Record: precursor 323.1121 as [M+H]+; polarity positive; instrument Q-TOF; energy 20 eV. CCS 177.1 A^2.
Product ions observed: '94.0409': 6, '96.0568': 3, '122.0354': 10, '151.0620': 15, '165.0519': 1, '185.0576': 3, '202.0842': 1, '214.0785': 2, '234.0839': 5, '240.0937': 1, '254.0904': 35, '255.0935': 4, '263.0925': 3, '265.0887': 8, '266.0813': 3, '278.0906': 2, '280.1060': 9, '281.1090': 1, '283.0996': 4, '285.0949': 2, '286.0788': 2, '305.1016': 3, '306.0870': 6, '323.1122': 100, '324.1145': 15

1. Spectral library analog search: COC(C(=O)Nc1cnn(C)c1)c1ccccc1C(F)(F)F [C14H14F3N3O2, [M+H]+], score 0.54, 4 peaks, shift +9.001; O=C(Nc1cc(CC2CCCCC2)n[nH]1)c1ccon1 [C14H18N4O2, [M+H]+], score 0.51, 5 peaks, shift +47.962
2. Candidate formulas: C10H19FN6OS2 (+0.8 ppm), C15H13F3N4O (+2.1 ppm), C14H18ClF3N2O (-3.6 ppm), C15H16F2N4S (-4.8 ppm); 64 CHNOPSFCl formulas within 10 ppm
3. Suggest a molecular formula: C15H13F3N4O
4. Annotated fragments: 306.0870 C15H11F3N3O+, 283.0996 C15H12FN4O+, 280.1060 C14H13F3N3+, 265.0887 C15H10FN4+, 151.0620 C6H7N4O+, 122.0354 C5H4N3O+
5. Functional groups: amide, benzene ring, trifluoromethyl
6. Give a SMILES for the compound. Nc1nccnc1C(=O)NC1CC1c1ccccc1C(F)(F)F
